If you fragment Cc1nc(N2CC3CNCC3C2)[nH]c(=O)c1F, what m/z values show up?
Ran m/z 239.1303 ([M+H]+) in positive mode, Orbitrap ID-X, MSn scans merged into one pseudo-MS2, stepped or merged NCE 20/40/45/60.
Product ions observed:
44.0494 [11] (C2H6N+)
96.0806 [7] (C6H10N+)
114.0349 [7]
129.0456 [6] (C5H6FN2O+)
156.0566 [13] (C6H7FN3O+)
170.0724 [23] (C7H9FN3O+)
196.0879 [12] (C9H11FN3O+)
239.1303 [100] (C11H16FN4O+)
